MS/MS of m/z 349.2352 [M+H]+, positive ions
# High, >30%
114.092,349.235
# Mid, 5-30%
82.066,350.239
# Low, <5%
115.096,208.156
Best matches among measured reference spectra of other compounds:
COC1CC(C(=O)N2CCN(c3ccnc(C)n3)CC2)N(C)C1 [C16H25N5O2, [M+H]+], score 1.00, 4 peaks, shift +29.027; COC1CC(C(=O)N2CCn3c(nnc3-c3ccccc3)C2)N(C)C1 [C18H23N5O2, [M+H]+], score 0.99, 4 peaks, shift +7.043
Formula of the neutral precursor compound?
C17H28N6O2
Which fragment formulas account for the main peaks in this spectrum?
114.092 C6H12NO+, 82.066 C5H8N+
Output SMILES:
COC1CC(C(=O)N2CCN(c3ccnc(N(C)C)n3)CC2)N(C)C1
Which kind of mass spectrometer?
Bruker timsTOF Pro 2
CE:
20 eV
CCS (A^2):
275.1
